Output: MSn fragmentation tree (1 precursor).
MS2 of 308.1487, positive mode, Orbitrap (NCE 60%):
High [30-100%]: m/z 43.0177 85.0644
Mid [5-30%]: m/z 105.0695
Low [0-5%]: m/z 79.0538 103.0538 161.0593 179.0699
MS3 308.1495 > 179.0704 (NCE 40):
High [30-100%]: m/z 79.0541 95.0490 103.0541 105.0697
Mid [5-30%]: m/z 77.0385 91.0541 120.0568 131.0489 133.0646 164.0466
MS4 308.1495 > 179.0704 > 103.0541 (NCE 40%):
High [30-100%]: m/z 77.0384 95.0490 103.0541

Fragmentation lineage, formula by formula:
C16H22NO5+ -(C6H11NO2)-> C10H11O3+ -(C2H4O3)-> C8H7+
Q: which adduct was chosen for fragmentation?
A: [M+H]+
Q: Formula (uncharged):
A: C16H21NO5
Q: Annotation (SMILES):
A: COc1cc(C(=O)O)ccc1CCNC(=O)C1(C)CCCO1
